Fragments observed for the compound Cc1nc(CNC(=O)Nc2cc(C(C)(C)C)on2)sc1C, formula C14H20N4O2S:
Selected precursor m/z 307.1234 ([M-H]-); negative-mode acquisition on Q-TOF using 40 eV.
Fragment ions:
92.027:0.02 <C4H2N3->; 112.022:0.40 <C5H6NS->; 124.076:1.00 <C7H10NO->; 138.078:0.03 <C7H10N2O->; 139.087:0.38 <C7H11N2O->; 181.086:0.38 <C8H11N3O2->
